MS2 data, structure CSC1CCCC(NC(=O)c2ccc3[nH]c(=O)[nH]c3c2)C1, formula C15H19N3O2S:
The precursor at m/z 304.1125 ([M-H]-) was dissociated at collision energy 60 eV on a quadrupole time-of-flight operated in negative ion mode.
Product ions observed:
| MZ | rel. int. |
| :-: | :-: |
| 132.0332 | 100 |
| 133.0408 | 72 |
| 202.0630 | 30 |
| 158.0361 | 19 |
| 159.0550 | 10 |
| 176.0467 | 7 |
| 256.1091 | 5 |
| 228.0764 | 3 |
| 160.0280 | 3 |
| 159.0607 | 2 |
Ion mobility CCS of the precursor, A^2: 184.3
